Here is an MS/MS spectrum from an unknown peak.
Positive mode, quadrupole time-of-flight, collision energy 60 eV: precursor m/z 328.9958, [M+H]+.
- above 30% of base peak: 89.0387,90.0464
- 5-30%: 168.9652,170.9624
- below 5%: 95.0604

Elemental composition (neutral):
C12H13BrN2O2S
Key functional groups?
benzene ring; pyrazole; aryl bromide
Proposed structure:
Cc1cc(C)n(S(=O)(=O)c2cc(Br)ccc2C)n1
Which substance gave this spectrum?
1-(5-bromo-2-methylbenzenesulfonyl)-3,5-dimethyl-1H-pyrazole
